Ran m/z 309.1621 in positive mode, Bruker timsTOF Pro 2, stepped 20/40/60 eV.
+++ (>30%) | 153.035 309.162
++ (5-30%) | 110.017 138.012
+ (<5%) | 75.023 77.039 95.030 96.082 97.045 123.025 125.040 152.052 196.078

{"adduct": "[M+H]+", "formula": "C16H21FN2O3", "precursor_ion": "C16H22FN2O3+", "rdbe": "7", "smiles": "COc1cccc(F)c1C(=O)N1CCOC2CCN(C)CC21"}
